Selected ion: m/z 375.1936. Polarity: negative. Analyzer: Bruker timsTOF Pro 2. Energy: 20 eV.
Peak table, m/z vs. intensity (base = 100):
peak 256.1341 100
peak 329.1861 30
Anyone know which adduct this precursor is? [M+HCOO]-. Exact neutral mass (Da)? 330.1943. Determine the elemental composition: C19H26N2O3. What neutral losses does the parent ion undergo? CH2O2 (formic acid from the adduct) to 329.1861. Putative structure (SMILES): CNC(=O)CC1(O)CCCN(C(=O)c2ccc(C)c3c2CCC3)C1.
